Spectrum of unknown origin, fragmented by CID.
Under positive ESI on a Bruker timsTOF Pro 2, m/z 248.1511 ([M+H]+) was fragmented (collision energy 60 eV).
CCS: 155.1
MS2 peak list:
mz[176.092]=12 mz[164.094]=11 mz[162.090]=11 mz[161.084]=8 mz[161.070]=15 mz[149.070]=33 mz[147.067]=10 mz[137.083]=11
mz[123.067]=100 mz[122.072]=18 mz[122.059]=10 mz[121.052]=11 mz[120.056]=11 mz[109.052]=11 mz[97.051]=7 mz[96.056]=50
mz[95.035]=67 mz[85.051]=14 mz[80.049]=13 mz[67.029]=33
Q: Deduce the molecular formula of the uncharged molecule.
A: C12H17N5O
Q: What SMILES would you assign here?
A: n1cnn2c(N3CCCC3CO)cc(CC)nc12
Q: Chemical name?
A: (1-{5-ethyl-[1,2,4]triazolo[1,5-a]pyrimidin-7-yl}pyrrolidin-2-yl)methanol
